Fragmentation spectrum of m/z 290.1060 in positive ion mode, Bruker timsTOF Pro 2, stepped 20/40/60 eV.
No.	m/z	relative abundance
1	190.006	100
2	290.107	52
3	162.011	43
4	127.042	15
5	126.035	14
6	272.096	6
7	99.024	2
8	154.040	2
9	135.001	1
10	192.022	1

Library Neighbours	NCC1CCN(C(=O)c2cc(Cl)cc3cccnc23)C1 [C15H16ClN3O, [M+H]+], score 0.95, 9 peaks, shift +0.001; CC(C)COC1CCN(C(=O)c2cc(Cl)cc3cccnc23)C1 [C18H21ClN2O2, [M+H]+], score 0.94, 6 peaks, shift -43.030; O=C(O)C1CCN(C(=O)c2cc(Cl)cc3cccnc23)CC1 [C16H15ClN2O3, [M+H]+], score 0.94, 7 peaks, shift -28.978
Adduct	[M+H]+
Formula	C15H16ClN3O
Fragments	272.096 C15H15ClN3+; 190.006 C10H5ClNO+; 162.011 C9H5ClN+; 127.042 C9H5N+; 126.035 C9H4N+
Neutral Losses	H2O (water) to 272.096
Smiles	NCC1CCN(C(=O)c2ccc(Cl)c3cccnc23)C1
